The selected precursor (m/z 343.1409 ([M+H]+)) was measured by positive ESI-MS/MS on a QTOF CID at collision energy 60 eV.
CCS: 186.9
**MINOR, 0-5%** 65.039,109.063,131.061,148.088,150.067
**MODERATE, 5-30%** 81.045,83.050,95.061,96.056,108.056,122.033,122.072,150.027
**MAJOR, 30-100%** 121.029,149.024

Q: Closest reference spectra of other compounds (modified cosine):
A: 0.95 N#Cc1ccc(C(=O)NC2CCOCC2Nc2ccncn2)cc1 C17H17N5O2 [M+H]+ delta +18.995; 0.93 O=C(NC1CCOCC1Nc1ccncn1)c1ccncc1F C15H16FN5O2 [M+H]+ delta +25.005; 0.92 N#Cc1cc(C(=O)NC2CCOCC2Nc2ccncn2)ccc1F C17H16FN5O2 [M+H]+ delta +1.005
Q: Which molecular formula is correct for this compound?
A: C17H18N4O4
Q: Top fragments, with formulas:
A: 149.024 C8H5O3+, 121.029 C7H5O2+, 96.056 C4H6N3+
Q: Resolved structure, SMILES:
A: O=C(NC1CCOCC1Nc1ccncn1)c1ccc2c(c1)OCO2
